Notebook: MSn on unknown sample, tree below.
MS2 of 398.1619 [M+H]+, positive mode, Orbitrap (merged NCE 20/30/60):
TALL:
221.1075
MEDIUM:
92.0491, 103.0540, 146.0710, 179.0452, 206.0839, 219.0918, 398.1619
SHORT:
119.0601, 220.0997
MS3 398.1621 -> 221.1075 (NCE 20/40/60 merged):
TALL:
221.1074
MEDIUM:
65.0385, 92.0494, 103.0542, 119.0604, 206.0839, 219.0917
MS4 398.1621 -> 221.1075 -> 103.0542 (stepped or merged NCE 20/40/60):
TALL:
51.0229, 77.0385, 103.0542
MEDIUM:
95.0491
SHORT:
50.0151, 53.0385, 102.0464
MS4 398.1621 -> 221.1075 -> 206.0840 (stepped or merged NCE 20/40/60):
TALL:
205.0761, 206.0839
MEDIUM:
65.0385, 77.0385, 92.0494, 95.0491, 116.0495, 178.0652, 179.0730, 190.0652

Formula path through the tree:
C23H20N5O2+ -(C8H7N3O2)-> C15H13N2+ -(C7H6N2)-> C8H7+
C23H20N5O2+ -(C8H7N3O2)-> C15H13N2+ -(CH3)-> C14H10N2+
FORMULA: C23H19N5O2
SMILES: O=C(NC(Cc1ccccc1)c1nc2ccccc2[nH]1)c1cc(-c2ccco2)[nH]n1
